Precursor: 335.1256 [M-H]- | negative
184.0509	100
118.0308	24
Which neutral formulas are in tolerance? C17H16N6O2 (-1.8 ppm), C10H21F4N4O2P (-2.8 ppm), C14H22F6S (-5.2 ppm); 64 CHNOPSFCl formulas within 10 ppm
Which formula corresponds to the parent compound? C17H16N6O2
What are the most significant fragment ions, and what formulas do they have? 184.0509 C10H6N3O-
Which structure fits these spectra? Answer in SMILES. O=c1nc(C2CCN(c3ncnc4c3oc3ccccc34)CC2)[nH][nH]1
Instrument: Bruker timsTOF Pro 2
Collision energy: 60 eV
Collision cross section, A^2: 212.6
